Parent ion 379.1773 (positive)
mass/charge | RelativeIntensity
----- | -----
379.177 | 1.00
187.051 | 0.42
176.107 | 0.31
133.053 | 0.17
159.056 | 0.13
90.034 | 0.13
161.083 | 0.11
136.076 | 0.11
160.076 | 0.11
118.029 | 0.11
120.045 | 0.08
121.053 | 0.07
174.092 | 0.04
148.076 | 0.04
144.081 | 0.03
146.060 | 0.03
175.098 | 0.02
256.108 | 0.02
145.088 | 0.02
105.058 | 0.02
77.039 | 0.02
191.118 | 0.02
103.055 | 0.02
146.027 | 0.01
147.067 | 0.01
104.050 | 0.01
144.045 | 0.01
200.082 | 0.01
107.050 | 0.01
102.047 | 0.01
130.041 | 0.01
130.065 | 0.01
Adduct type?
[M+H]+
neutral_monoisotopic_mass:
378.1692
Neutral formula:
C21H22N4O3
What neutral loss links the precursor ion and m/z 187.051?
C11H16N2O
Substructures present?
amide; methoxy; aniline nitrogen; benzene ring; pyrrolidine
Putative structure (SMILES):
COc1ccccc1N1CCC(NC(=O)c2cccc(-c3nnc(C)o3)c2)C1
Which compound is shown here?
N-[1-(2-methoxyphenyl)pyrrolidin-3-yl]-3-(5-methyl-1,3,4-oxadiazol-2-yl)benzamide
Which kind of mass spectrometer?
Bruker timsTOF Pro 2
Which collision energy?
20/40/60 eV combined
Collision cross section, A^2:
199.1
